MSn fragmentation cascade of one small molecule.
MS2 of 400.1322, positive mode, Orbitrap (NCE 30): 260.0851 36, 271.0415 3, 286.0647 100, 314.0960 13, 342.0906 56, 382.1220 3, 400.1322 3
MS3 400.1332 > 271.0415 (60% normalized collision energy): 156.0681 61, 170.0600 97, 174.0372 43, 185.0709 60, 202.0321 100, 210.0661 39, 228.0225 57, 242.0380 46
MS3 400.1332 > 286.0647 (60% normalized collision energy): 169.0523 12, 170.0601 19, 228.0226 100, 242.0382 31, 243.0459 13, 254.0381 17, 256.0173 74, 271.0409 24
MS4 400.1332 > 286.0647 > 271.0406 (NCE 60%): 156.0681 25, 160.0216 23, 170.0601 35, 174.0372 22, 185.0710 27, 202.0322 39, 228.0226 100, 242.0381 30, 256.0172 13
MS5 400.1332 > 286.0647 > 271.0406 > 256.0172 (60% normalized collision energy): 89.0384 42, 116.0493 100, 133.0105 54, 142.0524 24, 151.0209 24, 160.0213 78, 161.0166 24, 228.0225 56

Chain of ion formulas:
C20H22N3O4S+ -(C6H10O2)-> C14H12N3O2S+ -(CH3)-> C13H9N3O2S+ -(CH3)-> C12H6N3O2S+
Question: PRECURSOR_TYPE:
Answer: [M+H]+
Question: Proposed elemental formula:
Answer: C20H21N3O4S
Question: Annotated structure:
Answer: COc1ccc2[nH]c(C)c(-c3csc(NC(=O)C4CC(=O)OC4(C)C)n3)c2c1
